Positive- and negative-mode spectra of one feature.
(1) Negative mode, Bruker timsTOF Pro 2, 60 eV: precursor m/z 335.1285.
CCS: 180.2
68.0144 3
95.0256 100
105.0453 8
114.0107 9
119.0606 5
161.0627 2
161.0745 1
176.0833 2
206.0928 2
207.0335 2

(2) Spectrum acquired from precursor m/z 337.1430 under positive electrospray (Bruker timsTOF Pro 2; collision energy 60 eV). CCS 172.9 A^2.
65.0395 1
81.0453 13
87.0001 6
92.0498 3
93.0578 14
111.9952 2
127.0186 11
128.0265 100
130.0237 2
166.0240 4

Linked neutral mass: 336.1358 from 335.1285 as [M-H]-, 336.1357 from 337.1430 as [M+H]+
1. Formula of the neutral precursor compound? C16H21ClN4O2
2. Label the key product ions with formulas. from the [M-H]- precursor, 119.0606 C7H7N2-; 114.0107 C5H5ClN-; 105.0453 C6H5N2-; 95.0256 C4H3N2O-; 68.0144 C3H2NO-
3. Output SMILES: CN(Cc1cc(Cl)cn1C)C(=O)C1CCCOC1c1cn[nH]c1
